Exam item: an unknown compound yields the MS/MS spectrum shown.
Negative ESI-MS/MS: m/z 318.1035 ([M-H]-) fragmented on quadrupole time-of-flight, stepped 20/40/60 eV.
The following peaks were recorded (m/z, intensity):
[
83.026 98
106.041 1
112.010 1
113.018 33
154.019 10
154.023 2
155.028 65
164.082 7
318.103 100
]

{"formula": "C14H17N5O2S", "smiles": "CC(=O)Nc1nc(CN2CCc3nn(C)c(=O)cc3C2)cs1"}
